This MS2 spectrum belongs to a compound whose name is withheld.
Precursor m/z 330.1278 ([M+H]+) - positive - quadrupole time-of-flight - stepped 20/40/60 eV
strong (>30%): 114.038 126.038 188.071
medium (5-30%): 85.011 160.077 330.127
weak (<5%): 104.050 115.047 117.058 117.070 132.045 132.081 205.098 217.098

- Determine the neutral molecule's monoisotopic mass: 329.1198
- Which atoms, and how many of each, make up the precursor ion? C17H20N3O2S+
- Formula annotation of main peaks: 188.071 C11H10NO2+, 126.038 C6H8NS+, 114.038 C5H8NS+
- Note: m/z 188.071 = C11H10NO2+
- Which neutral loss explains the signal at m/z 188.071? C6H10N2S
- MolecularFormula: C17H19N3O2S
- RDB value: 10
- Substructures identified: amide; lactam; benzene ring; thiazole
- Structure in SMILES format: Cc1nc(C)c(CNC(=O)c2cccc(N3CCCC3=O)c2)s1
